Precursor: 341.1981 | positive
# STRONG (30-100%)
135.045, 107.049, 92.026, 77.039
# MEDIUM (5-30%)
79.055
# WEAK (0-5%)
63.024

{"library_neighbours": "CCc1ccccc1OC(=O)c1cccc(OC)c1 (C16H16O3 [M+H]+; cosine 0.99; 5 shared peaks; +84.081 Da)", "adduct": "[M+H]+", "neutral_mass": "340.1899", "candidate_formulas": "C11H26ClFN8O (+1.8 ppm), C19H24N4O2 (+2.6 ppm), C12H29FN6S2 (+8.5 ppm); 37 CHNOPSFCl formulas within 10 ppm", "formula": "C19H24N4O2", "fragments": "135.045 C8H7O2+; 107.049 C7H7O+; 79.055 C6H7+; 77.039 C6H5+", "smiles": "COc1ccc(C(=O)N2CCCN(c3nc(C)cnc3C)CC2)cc1", "instrument": "Bruker timsTOF Pro 2", "collision_energy": "60 eV", "ccs": "179.2"}
